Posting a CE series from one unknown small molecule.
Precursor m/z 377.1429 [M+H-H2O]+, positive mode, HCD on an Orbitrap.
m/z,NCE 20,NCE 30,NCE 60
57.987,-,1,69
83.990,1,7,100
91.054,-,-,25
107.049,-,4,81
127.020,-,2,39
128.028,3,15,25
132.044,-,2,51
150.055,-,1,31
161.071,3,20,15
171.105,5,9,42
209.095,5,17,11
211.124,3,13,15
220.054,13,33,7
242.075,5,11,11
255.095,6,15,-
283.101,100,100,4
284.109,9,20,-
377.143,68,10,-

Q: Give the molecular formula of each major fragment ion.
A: 283.101 C15H15N4S+, 242.075 C13H12N3S+, 220.054 C10H10N3OS+, 128.028 C4H6N3S+, 127.020 C4H5N3S+, 107.049 C7H7O+, 91.054 C7H7+, 57.987 C2H2S+
Q: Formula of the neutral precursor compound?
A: C21H22N4O2S
Q: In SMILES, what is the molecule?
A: Nn1c(COc2ccccc2)nnc1SCC(=O)c1ccc2c(c1)CCCC2
